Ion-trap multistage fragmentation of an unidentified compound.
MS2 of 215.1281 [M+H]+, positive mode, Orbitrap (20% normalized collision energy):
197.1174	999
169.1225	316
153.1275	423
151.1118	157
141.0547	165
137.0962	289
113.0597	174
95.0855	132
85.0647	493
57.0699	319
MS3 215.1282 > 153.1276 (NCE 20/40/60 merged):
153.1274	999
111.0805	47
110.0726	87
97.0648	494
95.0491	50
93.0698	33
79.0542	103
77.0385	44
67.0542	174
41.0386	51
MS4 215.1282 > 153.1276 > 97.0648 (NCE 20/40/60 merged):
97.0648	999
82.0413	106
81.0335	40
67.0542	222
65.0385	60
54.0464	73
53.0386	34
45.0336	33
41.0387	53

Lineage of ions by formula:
C11H19O4+ -(CH2O3)-> C10H17O+ -(C4H8)-> C6H9O+
Which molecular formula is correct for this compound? C11H18O4. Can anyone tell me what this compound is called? Pestalotin. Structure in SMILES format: C(CC)CC(O)C1CC(OC)=CC(=O)O1.
